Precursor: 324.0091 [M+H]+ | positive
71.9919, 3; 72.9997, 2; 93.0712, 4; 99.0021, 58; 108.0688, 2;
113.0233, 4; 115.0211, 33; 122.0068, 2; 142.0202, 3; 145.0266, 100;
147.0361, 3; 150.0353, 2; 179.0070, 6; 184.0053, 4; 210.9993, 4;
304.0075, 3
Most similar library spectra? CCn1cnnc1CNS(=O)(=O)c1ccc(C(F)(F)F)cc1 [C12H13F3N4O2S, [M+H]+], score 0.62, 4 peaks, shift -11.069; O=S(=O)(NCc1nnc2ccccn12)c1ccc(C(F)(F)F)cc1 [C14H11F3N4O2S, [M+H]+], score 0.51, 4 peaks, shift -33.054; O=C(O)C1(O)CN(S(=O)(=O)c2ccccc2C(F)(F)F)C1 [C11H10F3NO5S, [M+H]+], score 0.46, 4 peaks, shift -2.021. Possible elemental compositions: C12H3F6NO3 (+0.3 ppm), C10H8F3N3O2S2 (+2.5 ppm), C8H11ClN5O3PS (+2.9 ppm); 80 CHNOPSFCl formulas within 10 ppm. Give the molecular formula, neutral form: C10H8F3N3O2S2. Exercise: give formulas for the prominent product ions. 145.0266 C7H4F3+; 115.0211 C5H7OS+. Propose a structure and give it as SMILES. Cc1nnc(NS(=O)(=O)c2ccccc2C(F)(F)F)s1. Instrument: Bruker timsTOF Pro 2. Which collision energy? 40 eV. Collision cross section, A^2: 224.9.
